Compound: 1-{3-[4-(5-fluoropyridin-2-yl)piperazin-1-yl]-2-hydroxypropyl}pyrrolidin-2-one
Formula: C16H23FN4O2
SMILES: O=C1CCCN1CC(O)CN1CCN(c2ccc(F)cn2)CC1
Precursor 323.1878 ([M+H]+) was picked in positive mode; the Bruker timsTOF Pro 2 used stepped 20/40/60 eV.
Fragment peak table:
96.0252 4 C5H3FN+
98.0609 23 C5H8NO+
124.0782 2
139.0679 18 C7H8FN2+
142.0875 37 C7H12NO2+
165.0837 9 C9H10FN2+
220.1257 12 C12H15FN3+
305.1785 4 C16H22FN4O+
323.1888 100 C16H24FN4O2+
